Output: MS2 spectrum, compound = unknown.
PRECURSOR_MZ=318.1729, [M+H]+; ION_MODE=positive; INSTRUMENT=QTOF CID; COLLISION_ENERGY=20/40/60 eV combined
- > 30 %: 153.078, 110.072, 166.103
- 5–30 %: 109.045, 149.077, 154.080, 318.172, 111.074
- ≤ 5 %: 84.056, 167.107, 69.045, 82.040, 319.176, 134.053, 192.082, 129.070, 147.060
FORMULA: C16H20FN5O
GROUPS: urea, benzene ring, pyrrolidine, aryl fluoride
SMILES: CC(NC(=O)N1CCC(c2cccc(F)c2)C1)c1nncn1C
